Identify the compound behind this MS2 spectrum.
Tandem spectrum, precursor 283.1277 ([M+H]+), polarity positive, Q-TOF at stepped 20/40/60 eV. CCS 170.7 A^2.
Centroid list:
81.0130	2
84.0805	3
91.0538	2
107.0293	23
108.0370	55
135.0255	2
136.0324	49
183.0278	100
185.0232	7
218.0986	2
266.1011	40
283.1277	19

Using [M+H]+, the arithmetic 283.1277 - 1.0073 gives 282.1204 Da for M.
24 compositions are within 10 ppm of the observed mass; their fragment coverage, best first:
C14H19FN2OS +0.7 ppm, 98%
C7H16F2N8S +6.2 ppm, 90%
C9H14F4N6 -4.2 ppm, 71%
Record: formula C14H19FN2OS; mass accuracy +0.7 ppm; RDBE 6; chosen by fragment support.
Assigned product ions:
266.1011 C14H17FNOS+, loss of ammonia (H3N)
183.0278 C9H8FOS+, loss of C5H12N2
136.0324 C8H5FO+, loss of C6H15N2S
108.0370 C7H5F+, loss of C7H15N2OS
107.0293 C7H4F+, loss of C7H16N2OS
The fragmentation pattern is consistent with CSCc1cc(C(=O)N2CCCC(N)C2)ccc1F, formula C14H19FN2OS.
